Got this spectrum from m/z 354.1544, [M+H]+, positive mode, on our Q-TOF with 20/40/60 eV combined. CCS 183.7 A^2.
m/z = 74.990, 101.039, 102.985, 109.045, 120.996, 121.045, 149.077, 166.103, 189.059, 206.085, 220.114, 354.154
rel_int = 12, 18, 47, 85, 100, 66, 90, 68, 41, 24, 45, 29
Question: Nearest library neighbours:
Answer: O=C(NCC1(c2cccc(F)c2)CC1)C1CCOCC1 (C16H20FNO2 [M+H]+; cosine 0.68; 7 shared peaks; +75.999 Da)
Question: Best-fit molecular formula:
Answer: C18H24FNO3S
Question: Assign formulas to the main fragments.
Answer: 149.077 C10H10F+, 120.996 C3H5O3S+, 109.045 C7H6F+
Question: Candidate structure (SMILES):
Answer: O=C(CCS(=O)(=O)C1CCCC1)NCC1(c2ccc(F)cc2)CC1
Question: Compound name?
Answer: 3-(cyclopentanesulfonyl)-N-{[1-(4-fluorophenyl)cyclopropyl]methyl}propanamide
